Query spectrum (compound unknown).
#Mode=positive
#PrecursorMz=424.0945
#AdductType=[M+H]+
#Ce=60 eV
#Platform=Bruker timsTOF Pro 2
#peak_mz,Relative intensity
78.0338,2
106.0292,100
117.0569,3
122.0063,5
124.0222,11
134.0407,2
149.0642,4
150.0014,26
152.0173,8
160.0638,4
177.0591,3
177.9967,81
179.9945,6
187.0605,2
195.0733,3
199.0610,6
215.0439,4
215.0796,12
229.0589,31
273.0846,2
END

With [M+H]+ as the ion type, we get M = 424.0945 - 1.0073 = 423.0872.
formula_candidates=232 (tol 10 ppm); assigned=C19H16F3N3O3S; error=+1.8 ppm; rdbe=12
Working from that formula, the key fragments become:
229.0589 C10H8F3N2O+, loss of C9H9NO2S
215.0796 C10H10F3N2+, loss of C9H7NO3S
195.0733 C10H9F2N2+, loss of C9H8FNO3S
122.0063 C6H4NS+, loss of C13H13F3N2O3
Hit: 2-(furan-2-yl)-N-[4-(morpholin-4-yl)-2-(trifluoromethyl)phenyl]-1,3-thiazole-4-carboxamide, C19H16F3N3O3S, N(C(=O)c1csc(-c2ccco2)n1)c1ccc(N2CCOCC2)cc1C(F)(F)F
